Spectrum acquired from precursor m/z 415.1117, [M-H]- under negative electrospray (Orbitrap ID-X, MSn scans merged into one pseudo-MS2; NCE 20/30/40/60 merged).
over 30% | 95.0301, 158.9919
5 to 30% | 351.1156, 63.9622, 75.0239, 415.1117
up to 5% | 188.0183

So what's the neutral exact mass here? 416.1206. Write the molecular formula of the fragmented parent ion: C21H20FN2O4S-. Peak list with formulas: 188.0183 C7H7FNO2S-, 158.9919 C6H4FO2S-, 95.0301 C6H4F-, 75.0239 C6H3-, 63.9622 O2S-. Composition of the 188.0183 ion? C7H7FNO2S-. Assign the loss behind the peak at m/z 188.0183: C14H13NO2. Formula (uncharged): C21H21FN2O4S. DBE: 12. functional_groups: carboxylic acid, sulfonamide, benzene ring, indole, aryl fluoride. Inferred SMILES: c1cccc2c(CC(=O)O)c3n(c12)CC(N(C)S(=O)(=O)c1ccc(F)cc1)CC3.
